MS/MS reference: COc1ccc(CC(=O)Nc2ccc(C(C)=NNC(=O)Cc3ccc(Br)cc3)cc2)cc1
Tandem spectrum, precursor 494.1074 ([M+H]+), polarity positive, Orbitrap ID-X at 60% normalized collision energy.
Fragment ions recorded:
large (above 30% of base peak)	92.0494, 121.0648, 133.0760, 134.0600, 197.0835, 281.1287
medium (5-30%)	65.0385, 118.0651, 132.0682, 148.0518, 168.9648, 169.0888, 181.0887, 212.1071, 225.0786, 240.1019
